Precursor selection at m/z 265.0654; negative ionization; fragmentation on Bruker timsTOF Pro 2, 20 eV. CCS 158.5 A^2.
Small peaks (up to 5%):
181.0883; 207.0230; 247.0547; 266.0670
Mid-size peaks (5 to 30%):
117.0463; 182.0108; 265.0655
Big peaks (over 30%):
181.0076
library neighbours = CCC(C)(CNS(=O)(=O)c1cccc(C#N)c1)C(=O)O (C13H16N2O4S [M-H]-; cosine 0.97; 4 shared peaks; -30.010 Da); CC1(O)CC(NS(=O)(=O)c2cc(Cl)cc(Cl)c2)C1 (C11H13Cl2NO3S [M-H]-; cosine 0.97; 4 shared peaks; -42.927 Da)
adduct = [M-H]-
candidate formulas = C6H13F3N2O6 (+0.4 ppm), C12H14N2O3S (+0.6 ppm), C7H15ClN6OS (+3.8 ppm), C17H11FO2 (-6.1 ppm); 32 CHNOPSFCl formulas within 10 ppm
formula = C12H14N2O3S
fragments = 207.0230 C9H7N2O2S-; 181.0076 C7H5N2O2S-
name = 3-cyano-N-[(1r,3s)-3-hydroxy-3-methylcyclobutyl]benzene-1-sulfonamide
smiles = CC1(O)CC(NS(=O)(=O)c2cccc(C#N)c2)C1
